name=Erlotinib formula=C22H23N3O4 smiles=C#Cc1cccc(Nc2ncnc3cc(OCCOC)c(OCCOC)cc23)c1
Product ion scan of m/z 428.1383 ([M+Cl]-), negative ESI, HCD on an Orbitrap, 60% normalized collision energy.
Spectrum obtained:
**Large** 246.066 [C15H8N3O-] 274.061 [C16H8N3O2-] 302.092 [C18H12N3O2-]
**Medium** 218.072 260.082 [C16H10N3O-] 275.069 276.077 [C16H10N3O2-] 288.077 [C17H10N3O2-]
**Small** 258.068 [C16H8N3O-] 259.074 274.096 292.071
